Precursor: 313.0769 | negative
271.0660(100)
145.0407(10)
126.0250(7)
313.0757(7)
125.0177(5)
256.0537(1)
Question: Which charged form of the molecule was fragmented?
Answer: [M-H]-
Question: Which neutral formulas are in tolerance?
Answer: C15H14N4O2S (+1.4 ppm), C9H17Cl2FN6O (+5.4 ppm), C9H14ClF3N6O (-8.9 ppm), C18H16FO2P (-9.6 ppm); 65 CHNOPSFCl formulas within 10 ppm
Question: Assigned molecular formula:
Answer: C15H14N4O2S
Question: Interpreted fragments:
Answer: 271.0660 C13H11N4OS-, 145.0407 C8H5N2O-, 126.0250 C5H6N2S-, 125.0177 C5H5N2S-
Question: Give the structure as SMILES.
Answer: CCc1cnc(NC(=O)c2ccccc2-c2nnc(C)o2)s1
Question: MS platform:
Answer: Bruker timsTOF Pro 2
Question: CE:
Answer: 20 eV
Question: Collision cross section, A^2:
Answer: 173.1
